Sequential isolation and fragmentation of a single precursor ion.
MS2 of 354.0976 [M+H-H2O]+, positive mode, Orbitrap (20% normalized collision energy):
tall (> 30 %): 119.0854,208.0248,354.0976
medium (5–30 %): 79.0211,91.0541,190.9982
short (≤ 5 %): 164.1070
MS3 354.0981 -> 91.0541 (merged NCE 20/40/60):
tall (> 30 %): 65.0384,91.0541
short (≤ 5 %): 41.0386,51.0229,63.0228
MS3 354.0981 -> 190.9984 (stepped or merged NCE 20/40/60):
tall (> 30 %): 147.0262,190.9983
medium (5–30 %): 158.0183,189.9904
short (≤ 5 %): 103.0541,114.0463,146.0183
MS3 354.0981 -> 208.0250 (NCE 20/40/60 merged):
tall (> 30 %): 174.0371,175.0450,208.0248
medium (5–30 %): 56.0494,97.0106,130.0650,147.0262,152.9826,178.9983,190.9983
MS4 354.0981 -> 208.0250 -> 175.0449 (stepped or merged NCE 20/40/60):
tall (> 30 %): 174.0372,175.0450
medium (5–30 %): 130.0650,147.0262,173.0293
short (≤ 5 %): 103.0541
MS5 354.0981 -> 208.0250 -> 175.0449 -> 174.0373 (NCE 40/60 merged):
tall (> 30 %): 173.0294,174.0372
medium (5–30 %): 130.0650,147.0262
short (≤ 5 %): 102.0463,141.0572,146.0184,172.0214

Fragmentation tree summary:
C20H20NOS2+ -(C13H13NOS2)-> C7H7+
C20H20NOS2+ -(C10H13NO)-> C10H7S2+
C20H20NOS2+ -(C10H10O)-> C10H10NS2+ -(HS)-> C10H9NS+ -(H)-> C10H8NS+
{"formula": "C20H21NO2S2", "smiles": "O=C(NCc1ccc(C(O)c2ccsc2)s1)C(CC)c1ccccc1"}
